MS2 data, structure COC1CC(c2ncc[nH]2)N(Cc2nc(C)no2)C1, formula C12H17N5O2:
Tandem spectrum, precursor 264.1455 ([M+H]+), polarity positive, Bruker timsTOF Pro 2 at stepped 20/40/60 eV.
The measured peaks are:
**large [over 30%]** 196.1088 [C9H14N3O2+],80.0496 [C5H6N+],164.0827 [C8H10N3O+]
**medium [5 to 30%]** 264.1461 [C12H18N5O2+],69.0449 [C3H5N2+],180.1140 [C9H14N3O+],107.0607 [C6H7N2+],95.0607 [C5H7N2+],119.0607 [C7H7N2+],112.0759 [C6H10NO+]
**small [up to 5%]** 84.0445 [C4H6NO+],68.0498 [C4H6N+]
Collision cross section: 155.6
